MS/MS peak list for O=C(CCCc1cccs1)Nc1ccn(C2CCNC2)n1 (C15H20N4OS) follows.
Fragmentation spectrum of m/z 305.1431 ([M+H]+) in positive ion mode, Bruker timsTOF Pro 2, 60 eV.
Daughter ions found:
84.056 100, 70.065 86, 97.011 54, 111.026 35, 120.057 27, 91.055 19, 135.027 18, 68.050 16
Collision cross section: 171.2
